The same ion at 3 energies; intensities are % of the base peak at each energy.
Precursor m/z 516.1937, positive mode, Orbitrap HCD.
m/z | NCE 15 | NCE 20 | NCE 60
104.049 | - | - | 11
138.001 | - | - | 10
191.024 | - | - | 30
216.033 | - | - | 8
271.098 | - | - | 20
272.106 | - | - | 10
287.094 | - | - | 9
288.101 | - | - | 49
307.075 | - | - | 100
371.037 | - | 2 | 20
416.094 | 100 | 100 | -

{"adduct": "[M+H]+", "formula": "C24H30ClN7O2S", "name": "Dubermatinib", "smiles": "CN1CCN(Cc2ccc(Nc3ncc(Cl)c(Nc4ccccc4S(=O)(=O)N(C)C)n3)cc2)CC1"}
